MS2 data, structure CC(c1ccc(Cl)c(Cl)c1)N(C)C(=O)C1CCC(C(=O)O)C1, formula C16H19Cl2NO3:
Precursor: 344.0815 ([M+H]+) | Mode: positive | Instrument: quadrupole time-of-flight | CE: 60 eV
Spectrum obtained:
strong (>30%): 102.047 137.016 101.039 172.992
medium (5-30%): 75.024 126.092 129.046
weak (<5%): 111.000 69.071 74.016
CCS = 180.1
